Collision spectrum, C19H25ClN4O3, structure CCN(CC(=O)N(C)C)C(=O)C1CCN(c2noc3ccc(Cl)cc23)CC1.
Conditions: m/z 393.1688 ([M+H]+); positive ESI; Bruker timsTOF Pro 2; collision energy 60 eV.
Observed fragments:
n peak_mz int Ion
1 80.050 6 C5H6N+
2 82.066 13 C5H8N+
3 83.073 7 C5H9N+
4 99.000 3
5 111.001 5
6 123.996 3 C6H3ClN+
7 125.002 2
8 126.011 3 C6H5ClN+
9 126.995 8
10 151.991 3 C7H3ClNO+
11 152.998 22
12 154.006 32 C7H5ClNO+
13 180.022 2 C9H7ClNO+
14 181.017 100 C8H6ClN2O+
15 194.038 4 C10H9ClNO+
16 195.045 4
17 199.088 2
18 207.034 11 C10H8ClN2O+
19 235.064 13 C12H12ClN2O+
20 263.059 3 C13H12ClN2O2+
Ion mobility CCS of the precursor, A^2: 186.4
